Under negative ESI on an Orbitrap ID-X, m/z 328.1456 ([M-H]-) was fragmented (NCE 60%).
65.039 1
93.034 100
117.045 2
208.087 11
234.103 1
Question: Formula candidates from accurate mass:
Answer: C21H19N3O (+0.2 ppm), C12H28ClN3O3S (-3.4 ppm), C12H25ClFN3O4 (+3.4 ppm), C8H24ClN9OS (+4.8 ppm), C19H24NO2P (-4.8 ppm); 22 CHNOPSFCl formulas within 5 ppm
Question: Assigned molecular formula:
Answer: C21H19N3O
Question: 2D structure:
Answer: c1cccc2nc(Nc3ccccc3)n(CCOc3ccccc3)c12
